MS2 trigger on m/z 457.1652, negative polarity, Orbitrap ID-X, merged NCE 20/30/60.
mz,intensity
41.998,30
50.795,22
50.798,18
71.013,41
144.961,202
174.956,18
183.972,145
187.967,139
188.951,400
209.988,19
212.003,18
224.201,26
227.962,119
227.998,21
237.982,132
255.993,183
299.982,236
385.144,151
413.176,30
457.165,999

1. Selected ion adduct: [M-H]-
2. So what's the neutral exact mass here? 458.1739
3. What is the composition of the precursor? C22H31Cl2N2O4-
4. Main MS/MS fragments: 299.982 C12H8Cl2NO4-; 255.993 C11H8Cl2NO2-; 144.961 C6H3Cl2-
5. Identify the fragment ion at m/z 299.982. C12H8Cl2NO4-
6. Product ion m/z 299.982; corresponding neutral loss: C10H23N
7. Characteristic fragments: 41.998 = cyanate
8. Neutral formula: C22H32Cl2N2O4
9. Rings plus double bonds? 7
10. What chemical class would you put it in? Organic acids and derivatives > Carboxylic acids and derivatives > Amino acids, peptides, and analogues
11. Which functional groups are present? carboxylic acid; amide; benzene ring; aryl chloride
12. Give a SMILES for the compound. CCCCCN(CCCCC)C(=O)C(CCC(=O)O)NC(=O)c1ccc(Cl)c(Cl)c1
13. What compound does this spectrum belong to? Lorglumide
